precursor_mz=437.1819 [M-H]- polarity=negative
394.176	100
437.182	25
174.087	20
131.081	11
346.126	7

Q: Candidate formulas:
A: C22H29F2N2O3P (+1.8 ppm), C12H30F3N8O2PS (-2.4 ppm), C23H26N4O5 (-2.6 ppm), C22H34Cl2F2O2 (-2.8 ppm); 93 CHNOPSFCl formulas within 5 ppm
Q: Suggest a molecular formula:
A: C23H26N4O5
Q: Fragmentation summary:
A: 394.176 C22H24N3O4-; 174.087 C6H12N3O3-; 131.081 C5H11N2O2-
Q: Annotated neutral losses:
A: CHNO (isocyanic acid) to 394.176
Q: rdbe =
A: 13
Q: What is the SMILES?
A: NC(=O)NCCCC(NC(=O)Cn1ccc2ccc(OCc3ccccc3)cc21)C(=O)O
Q: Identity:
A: EiM08-12174
Q: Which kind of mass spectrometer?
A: Orbitrap ID-X
Q: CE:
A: 20% (normalized)
